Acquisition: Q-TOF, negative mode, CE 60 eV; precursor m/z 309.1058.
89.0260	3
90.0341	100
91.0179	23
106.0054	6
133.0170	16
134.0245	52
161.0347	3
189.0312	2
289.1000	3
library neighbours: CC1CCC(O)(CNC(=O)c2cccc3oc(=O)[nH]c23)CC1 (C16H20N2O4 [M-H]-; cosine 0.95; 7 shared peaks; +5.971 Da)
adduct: [M-H]-
formula: C15H16F2N2O3
groups: amide, benzene ring
smiles: C1CC(CNC(=O)c2cccc3oc(=O)[nH]c23)CCC1(F)F
name: N-[(4,4-difluorocyclohexyl)methyl]-2-oxo-2,3-dihydro-1,3-benzoxazole-4-carboxamide
